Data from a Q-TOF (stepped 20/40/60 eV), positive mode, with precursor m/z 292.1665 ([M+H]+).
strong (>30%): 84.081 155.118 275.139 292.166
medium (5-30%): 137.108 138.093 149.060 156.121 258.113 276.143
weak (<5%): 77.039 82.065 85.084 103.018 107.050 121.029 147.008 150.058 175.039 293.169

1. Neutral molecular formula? C15H21N3O3
2. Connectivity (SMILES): O(CCC(=O)N1CCCC(N)C1)c1ccc(C(N)=O)cc1
